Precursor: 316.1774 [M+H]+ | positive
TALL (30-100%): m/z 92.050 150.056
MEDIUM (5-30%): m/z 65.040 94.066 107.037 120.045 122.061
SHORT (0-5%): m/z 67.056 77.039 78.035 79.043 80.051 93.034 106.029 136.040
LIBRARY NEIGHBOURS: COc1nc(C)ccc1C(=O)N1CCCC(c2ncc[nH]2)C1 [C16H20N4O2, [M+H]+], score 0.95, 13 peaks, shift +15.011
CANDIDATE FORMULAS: C11H24F3N5S (-1.0 ppm), C16H21N5O2 (+1.9 ppm), C14H26N3O3P (-3.3 ppm), C11H21F4N5O (+6.0 ppm), C8H26ClN9S (-6.1 ppm); 24 CHNOPSFCl formulas within 10 ppm
FORMULA: C16H21N5O2
FRAGMENTS: 150.056 C8H8NO2+; 122.061 C7H8NO+; 120.045 C7H6NO+; 94.066 C6H8N+; 92.050 C6H6N+
SMILES: COc1nc(C)ccc1C(=O)N1CCCC(Cn2ccnn2)C1
INSTRUMENT: Bruker timsTOF Pro 2
COLLISION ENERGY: 60 eV
CCS: 166.5
